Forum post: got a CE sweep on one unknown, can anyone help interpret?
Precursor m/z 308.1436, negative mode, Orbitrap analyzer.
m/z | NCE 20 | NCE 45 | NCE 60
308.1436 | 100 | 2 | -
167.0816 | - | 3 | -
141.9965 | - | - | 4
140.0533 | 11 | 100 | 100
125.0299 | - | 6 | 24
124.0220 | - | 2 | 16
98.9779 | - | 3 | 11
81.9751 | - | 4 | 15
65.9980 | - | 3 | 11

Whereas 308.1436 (C15H22N3O2S-) is the most intense fragment under gentle conditions, 140.0533 (C7H10NS-) prevails under harsh ones.
- Adduct: [M-H]-
- Fragment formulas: 140.0533 C7H10NS-; 125.0299 C6H7NS-; 124.0220 C6H6NS-; 81.9751 C3NS-; 65.9980 C3NO-
- Determine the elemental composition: C15H23N3O2S
- Please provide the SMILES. n1c(C(C)(C)C)csc1C(C)NC(=O)C1CCCC(=O)N1
- Name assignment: (2R)-N-[1-(4-tert-butyl-1,3-thiazol-2-yl)ethyl]-6-oxopiperidine-2-carboxamide
